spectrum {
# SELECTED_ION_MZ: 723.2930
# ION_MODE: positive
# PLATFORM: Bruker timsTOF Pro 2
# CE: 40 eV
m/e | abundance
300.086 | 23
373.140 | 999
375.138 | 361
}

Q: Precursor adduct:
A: [2M+Na]+
Q: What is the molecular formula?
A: C17H23ClN4O2
Q: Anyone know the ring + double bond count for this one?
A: 8
